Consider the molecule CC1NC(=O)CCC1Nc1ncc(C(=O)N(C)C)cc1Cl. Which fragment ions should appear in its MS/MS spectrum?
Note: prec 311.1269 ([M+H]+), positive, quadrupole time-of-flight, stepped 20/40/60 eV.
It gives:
strong (>30%): 200.0591 266.0697 294.1006 311.1272
medium (5-30%): 112.0763 127.0063 155.0010 157.0171 195.0326 240.0898 250.0752 252.0897 266.1060
weak (<5%): 84.0816 179.0375 251.0817
